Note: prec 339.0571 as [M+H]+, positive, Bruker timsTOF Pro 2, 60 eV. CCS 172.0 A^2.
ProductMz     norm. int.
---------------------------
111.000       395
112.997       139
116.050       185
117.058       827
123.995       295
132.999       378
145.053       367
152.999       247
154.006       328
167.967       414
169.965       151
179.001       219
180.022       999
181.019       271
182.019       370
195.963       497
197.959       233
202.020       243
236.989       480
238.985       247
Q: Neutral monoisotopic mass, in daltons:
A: 338.0492
Q: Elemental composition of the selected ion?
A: C15H16ClN2O3S+
Q: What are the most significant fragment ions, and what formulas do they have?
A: 236.989 C10H6ClN2OS+, 202.020 C10H6N2OS+, 195.963 C8H3ClNOS+, 179.001 C8H4ClN2O+
Q: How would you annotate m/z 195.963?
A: C8H3ClNOS+
Q: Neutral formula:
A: C15H15ClN2O3S
Q: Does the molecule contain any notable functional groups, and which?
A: ester; methoxy; thioether; benzene ring; pyrimidine; aryl chloride
Q: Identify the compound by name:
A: methyl 2-{[6-chloro-4-oxo-3-(prop-2-en-1-yl)-3,4-dihydroquinazolin-2-yl]sulfanyl}propanoate
Q: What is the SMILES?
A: C=CCn1c(SC(C)C(=O)OC)nc2ccc(Cl)cc2c1=O
